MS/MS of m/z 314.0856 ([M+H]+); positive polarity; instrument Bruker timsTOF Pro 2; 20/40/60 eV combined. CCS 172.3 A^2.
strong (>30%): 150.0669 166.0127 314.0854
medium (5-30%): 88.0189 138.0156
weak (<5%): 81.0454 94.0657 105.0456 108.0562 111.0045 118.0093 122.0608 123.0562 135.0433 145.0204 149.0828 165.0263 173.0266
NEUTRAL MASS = 313.0775
PRECURSOR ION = C15H10F2N5O+
FRAGMENTS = 138.0156 C7H2F2N+
FORMULA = C15H9F2N5O
RDBE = 13
GROUPS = nitrile; benzene ring; pyridine; pyrazole; aryl fluoride
SMILES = Cn1[nH]cc2c(=NC(=O)c3c(F)cc(C#N)cc3F)ccnc1-2
